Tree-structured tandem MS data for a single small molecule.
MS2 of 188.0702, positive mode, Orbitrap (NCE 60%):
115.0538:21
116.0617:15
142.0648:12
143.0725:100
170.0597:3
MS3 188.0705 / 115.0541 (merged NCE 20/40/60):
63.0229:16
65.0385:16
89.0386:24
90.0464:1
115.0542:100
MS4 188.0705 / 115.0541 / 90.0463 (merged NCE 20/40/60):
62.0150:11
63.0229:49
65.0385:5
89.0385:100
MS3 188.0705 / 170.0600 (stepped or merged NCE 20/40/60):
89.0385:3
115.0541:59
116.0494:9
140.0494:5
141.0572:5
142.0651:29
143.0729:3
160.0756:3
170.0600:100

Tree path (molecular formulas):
C11H10NO2+, minus H2O gives C11H8NO+
- Ion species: [M+H]+
- What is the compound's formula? C11H9NO2
- Structure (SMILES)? O=C(O)Cc1cncc2ccccc12
- Which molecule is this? 2-(isoquinolin-4-yl)acetic acid
